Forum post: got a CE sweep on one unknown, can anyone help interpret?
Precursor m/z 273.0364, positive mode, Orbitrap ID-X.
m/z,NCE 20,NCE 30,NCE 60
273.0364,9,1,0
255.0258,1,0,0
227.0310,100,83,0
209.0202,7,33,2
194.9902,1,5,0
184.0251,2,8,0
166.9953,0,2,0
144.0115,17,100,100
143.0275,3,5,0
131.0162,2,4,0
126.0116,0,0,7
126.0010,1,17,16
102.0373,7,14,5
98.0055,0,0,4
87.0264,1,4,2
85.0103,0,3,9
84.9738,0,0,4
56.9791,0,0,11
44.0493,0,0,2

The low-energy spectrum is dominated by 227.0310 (C9H11N2OS2+), the high-energy spectrum by 144.0115 (C5H6NO2S+).
ADDUCT	[M+H]+
FRAGMENTS	227.0310 C9H11N2OS2+; 209.0202 C9H9N2S2+; 144.0115 C5H6NO2S+; 126.0010 C5H4NOS+; 102.0373 C4H8NS+; 56.9791 C2HS+
FORMULA	C10H12N2O3S2
SMILES	s1cc(C(=O)NC2(C(=O)O)CCSC2)nc1C
